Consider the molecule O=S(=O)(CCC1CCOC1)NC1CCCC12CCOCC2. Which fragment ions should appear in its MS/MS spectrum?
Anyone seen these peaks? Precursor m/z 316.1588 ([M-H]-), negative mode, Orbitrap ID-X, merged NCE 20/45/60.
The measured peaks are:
- (63.962 51) O2S-
- (64.970 30) HO2S-
- (218.085 20) C9H16NO3S-
- (316.159 100) C15H26NO4S-
